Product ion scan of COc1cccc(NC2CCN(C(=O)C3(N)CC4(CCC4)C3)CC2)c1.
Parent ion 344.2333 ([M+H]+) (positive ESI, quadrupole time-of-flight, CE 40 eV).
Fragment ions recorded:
	77.039 | 29
	82.065 | 7
	84.081 | 82
	91.054 | 34
	93.070 | 60
	110.097 | 100
	121.065 | 6
	121.077 | 6
	128.063 | 5
	132.082 | 5
	134.097 | 6
	143.086 | 13
	149.108 | 17
	162.092 | 8
	171.081 | 39
	175.124 | 7
	177.139 | 9
	189.092 | 23
	207.149 | 6
Collision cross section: 187.6
